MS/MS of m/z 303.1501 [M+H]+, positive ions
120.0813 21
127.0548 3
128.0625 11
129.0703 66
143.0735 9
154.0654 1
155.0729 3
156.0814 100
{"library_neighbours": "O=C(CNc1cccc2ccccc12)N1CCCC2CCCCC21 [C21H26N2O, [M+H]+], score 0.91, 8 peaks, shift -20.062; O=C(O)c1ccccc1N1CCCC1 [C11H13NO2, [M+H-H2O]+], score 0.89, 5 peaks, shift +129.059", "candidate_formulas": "C9H23FN4O4S (+1.4 ppm), C20H18N2O (+3.0 ppm), C19H23ClO (-3.0 ppm), C11H25Cl2FN4 (-4.0 ppm), C15H24FO3P (-6.2 ppm); 31 CHNOPSFCl formulas within 10 ppm", "formula": "C20H18N2O", "precursor_ion": "C20H19N2O+", "fragments": "156.0814 C11H10N+; 129.0703 C10H9+; 120.0813 C8H10N+", "rdbe": "13", "smiles": "O=C(CNc1cccc2ccccc12)N1CCc2ccccc21", "instrument": "Bruker timsTOF Pro 2", "collision_energy": "40 eV"}
